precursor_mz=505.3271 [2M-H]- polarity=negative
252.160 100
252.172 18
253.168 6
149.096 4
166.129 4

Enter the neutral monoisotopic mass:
253.1678
Composition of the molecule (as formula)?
C14H23NO3
Equivalents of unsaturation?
4
Which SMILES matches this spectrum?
CC(C)=CC1C(C(=O)NCCCC(=O)O)C1(C)C
MS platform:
Bruker timsTOF Pro 2
Collision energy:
40 eV
Collision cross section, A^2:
231.7
